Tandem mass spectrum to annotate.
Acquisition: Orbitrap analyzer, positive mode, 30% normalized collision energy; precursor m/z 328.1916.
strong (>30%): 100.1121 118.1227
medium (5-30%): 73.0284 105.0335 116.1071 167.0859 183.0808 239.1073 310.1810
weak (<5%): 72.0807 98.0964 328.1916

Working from [M+H]+: M = 328.1916 - 1.0073 = 327.1843 Da.
Formula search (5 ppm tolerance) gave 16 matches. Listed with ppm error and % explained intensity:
C11H27FN5O3P +2.4 ppm, 96%
C20H25NO3 +2.7 ppm, 100%
C10H23F2N7O3 +3.9 ppm, 96%
Result: C20H25NO3 explains the most MS/MS signal at +2.7 ppm, RDBE 9.
Interpretation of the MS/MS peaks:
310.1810 C20H24NO2+, loss of water (H2O)
239.1073 C16H15O2+, loss of C4H11NO
183.0808 C13H11O+, loss of C7H15NO2
167.0859 C13H11+, loss of C7H15NO3
118.1227 C6H16NO+, loss of C14H10O2
116.1071 C6H14NO+, loss of C14H12O2
105.0335 C7H5O+, loss of C13H21NO2
100.1121 C6H14N+, loss of C14H12O3
73.0284 C3H5O2+, loss of C17H21NO
Rough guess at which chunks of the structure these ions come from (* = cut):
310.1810 *C(C(=O)OCCN(CC)CC)(c1ccccc1)c1ccccc1
239.1073 *CCOC(=O)C(*)(c1ccccc1)c1ccccc1
183.0808 *C(O)(c1ccccc1)c1ccccc1
167.0859 *C(*)(c1ccccc1)c1ccccc1
Top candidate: Benactyzine, C20H25NO3, SMILES CCN(CC)CCOC(=O)C(O)(c1ccccc1)c1ccccc1
